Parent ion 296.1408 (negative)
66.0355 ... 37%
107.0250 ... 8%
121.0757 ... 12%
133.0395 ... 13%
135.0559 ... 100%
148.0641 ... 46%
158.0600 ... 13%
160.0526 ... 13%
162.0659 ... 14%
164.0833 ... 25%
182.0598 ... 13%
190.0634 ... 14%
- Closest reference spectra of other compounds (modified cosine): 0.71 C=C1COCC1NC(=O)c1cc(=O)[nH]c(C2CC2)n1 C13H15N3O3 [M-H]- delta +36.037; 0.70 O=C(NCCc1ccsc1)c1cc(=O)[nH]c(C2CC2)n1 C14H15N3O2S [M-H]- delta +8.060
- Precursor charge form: [M-H]-
- Candidate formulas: C17H19N3O2 (+1.2 ppm), C12H19F4N3O (+5.6 ppm), C12H25FNO4P (-8.2 ppm); 22 CHNOPSFCl formulas within 10 ppm
- Proposed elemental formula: C17H19N3O2
- What's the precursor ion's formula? C17H18N3O2-
- Anyone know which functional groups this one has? amide, benzene ring, pyrimidine
- Enter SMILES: Cc1cccc(C(=O)NCc2cc(=O)[nH]c(C3CC3)n2)c1C
- MS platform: Bruker timsTOF Pro 2
- Collision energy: 60 eV
- Collision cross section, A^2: 181.6
